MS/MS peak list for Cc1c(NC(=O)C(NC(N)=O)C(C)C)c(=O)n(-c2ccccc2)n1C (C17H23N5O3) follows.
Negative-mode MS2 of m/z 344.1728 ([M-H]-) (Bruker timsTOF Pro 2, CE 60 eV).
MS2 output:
92.0508(100)
96.0307(3)
109.0397(7) C5H5N2O-
117.0450(4)
137.0583(3)
141.0687(3) C6H9N2O2-
150.0657(2)
158.0727(9) C9H8N3-
214.0625(60) C11H8N3O2-
Ion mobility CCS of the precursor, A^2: 189.6
